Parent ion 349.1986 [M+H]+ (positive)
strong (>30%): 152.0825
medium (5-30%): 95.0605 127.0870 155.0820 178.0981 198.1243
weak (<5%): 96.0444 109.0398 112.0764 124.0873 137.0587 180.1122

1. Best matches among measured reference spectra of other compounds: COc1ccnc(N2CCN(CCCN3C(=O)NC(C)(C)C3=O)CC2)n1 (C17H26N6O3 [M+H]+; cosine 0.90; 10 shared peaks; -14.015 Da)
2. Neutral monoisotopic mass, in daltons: 348.1910
3. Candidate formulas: C16H29F5S (+0.9 ppm), C16H24N6O3 (+1.0 ppm), C11H27F3N6OS (-1.7 ppm), C10H25N10O2P (+3.9 ppm), C11H22F2N10O (-9.4 ppm); 34 CHNOPSFCl formulas within 10 ppm
4. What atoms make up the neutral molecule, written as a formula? C16H24N6O3
5. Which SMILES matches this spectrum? COc1ccnc(N2CCN(CCN3C(=O)NC(C)(C)C3=O)CC2)n1
6. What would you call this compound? 3-{2-[4-(4-methoxypyrimidin-2-yl)piperazin-1-yl]ethyl}-5,5-dimethylimidazolidine-2,4-dione
7. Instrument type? Bruker timsTOF Pro 2
8. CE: 40 eV
9. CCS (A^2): 187.3
